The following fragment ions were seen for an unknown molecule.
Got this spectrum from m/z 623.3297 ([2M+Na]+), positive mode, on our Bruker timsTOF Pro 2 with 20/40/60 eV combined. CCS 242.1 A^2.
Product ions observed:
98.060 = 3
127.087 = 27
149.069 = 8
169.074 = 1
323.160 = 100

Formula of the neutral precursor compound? C15H20N6O. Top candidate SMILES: Cc1cccc(C)c1-n1nnnc1CN1CCC(C(N)=O)C1.
